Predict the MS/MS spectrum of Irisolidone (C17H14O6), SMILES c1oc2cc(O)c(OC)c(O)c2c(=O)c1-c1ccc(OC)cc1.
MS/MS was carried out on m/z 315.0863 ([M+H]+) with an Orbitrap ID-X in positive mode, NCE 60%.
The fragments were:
300.0627,100 C16H12O6+;
285.0393,77 C15H9O6+;
299.0549,64 C16H11O6+;
132.0564,40;
186.0153,36;
257.0442,35 C14H9O5+;
168.0049,31;
229.0491,19;
271.0598,15 C15H11O5+;
140.0099,11;
254.0568,11 C15H10O4+;
68.9966,9
